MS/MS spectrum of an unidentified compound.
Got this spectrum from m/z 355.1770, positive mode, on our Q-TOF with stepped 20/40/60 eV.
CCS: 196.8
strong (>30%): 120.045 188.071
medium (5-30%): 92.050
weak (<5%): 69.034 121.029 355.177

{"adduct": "[M+H]+", "neutral_mass": "354.1692", "fragments": "188.071 C11H10NO2+, 120.045 C7H6NO+, 92.050 C6H6N+", "formula": "C19H22N4O3", "smiles": "Cc1noc(C2CCN(C(=O)c3ccc(NC(=O)C4CC4)cc3)CC2)n1"}
